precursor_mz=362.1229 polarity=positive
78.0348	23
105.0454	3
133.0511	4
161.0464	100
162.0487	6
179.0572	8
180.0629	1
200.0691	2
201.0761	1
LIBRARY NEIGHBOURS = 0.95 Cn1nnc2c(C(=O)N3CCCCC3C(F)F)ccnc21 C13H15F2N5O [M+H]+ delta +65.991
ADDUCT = [M+H]+
CANDIDATE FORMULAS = C17H14F3N5O (+1.6 ppm), C12H25Cl2N3O5 (-4.2 ppm), C12H17F2N7O2S (+6.6 ppm); 88 CHNOPSFCl formulas within 10 ppm
FORMULA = C17H14F3N5O
SMILES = c12cccc(C(F)(F)F)c1CCCN2C(=O)c1ccnc2c1nnn2C
INSTRUMENT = Bruker timsTOF Pro 2
COLLISION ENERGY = 40 eV
CCS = 177.4
